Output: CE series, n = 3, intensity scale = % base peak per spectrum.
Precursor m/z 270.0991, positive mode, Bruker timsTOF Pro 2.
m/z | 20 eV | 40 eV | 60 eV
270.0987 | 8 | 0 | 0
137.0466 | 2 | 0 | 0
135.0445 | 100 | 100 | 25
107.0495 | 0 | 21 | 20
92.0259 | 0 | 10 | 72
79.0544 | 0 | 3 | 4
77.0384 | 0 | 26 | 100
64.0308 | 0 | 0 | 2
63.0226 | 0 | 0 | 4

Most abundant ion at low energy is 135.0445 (C8H7O2+); at high energy it is 77.0384 (C6H5+).
ADDUCT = [M+H]+
FRAGMENTS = 135.0445 C8H7O2+; 107.0495 C7H7O+; 77.0384 C6H5+
FORMULA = C13H11N5O2
SMILES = COc1ccc(C(=O)Nc2ccnc3ncnn23)cc1
